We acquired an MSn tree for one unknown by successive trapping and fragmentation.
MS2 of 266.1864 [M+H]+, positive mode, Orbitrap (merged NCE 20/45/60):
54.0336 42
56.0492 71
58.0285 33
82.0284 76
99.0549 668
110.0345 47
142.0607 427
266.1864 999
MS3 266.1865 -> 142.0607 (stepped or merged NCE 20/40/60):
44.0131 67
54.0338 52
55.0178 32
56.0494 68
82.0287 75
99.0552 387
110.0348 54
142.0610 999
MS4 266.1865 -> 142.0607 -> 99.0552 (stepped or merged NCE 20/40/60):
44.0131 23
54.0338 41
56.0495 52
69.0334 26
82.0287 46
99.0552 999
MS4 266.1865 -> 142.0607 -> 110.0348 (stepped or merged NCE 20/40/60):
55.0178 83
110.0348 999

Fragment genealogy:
C14H24N3O2+ -(C9H16)-> C5H8N3O2+ -(CHNO)-> C4H7N2O+
C14H24N3O2+ -(C9H16)-> C5H8N3O2+ -(CH4O)-> C4H4N3O+
{"formula": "C14H23N3O2", "smiles": "CCC(NC(=O)c1cc(=O)[nH]n1C)C1CCCCC1"}
